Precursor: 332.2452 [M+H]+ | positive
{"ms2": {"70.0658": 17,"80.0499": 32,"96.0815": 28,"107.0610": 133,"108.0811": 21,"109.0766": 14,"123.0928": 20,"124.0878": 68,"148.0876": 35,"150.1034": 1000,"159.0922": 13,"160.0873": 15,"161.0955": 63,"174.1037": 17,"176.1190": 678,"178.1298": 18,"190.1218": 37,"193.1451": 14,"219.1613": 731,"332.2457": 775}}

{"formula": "C18H29N5O", "fragments": "219.1613 C12H19N4+; 176.1190 C10H14N3+; 150.1034 C8H12N3+", "smiles": "Cc1cnc(N2CCN(C(C)C(=O)NC3CCCC3)CC2)nc1C", "instrument": "Bruker timsTOF Pro 2", "collision_energy": "stepped 20/40/60 eV", "ccs": "191.9"}
